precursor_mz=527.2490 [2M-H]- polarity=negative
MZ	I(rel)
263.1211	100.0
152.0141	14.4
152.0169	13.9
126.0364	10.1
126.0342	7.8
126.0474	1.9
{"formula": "C14H17FN2O2", "smiles": "c12cccc(F)c1nc(NCC1(O)CCCCC1)o2", "instrument": "Bruker timsTOF Pro 2", "collision_energy": "20 eV", "ccs": "220.8"}
